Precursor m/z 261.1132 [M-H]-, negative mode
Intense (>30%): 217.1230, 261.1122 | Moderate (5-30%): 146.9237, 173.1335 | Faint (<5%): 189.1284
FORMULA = C15H18O4
FRAGMENTS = 217.1230 C14H17O2-, 189.1284 C13H17O-, 173.1335 C13H17-
CLASS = Terpene lactones
SMILES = C=C1C(=O)OCC2C(C(=O)O)=CC3CC(C)(C)CC132
NAME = pentalenolactone E
INSTRUMENT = Orbitrap ID-X
COLLISION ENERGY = NCE 20
